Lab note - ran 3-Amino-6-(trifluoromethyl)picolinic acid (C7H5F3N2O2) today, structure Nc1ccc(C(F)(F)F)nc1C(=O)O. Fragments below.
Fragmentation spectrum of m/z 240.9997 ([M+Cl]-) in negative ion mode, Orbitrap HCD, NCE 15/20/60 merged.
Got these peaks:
49.0082,3;
50.0035,4;
65.0032,4;
74.0036,2;
82.0061,3;
101.0146,5;
110.0012,3;
121.0210,3;
141.0272,5;
161.0326,29;
196.9982,2;
205.0221,100
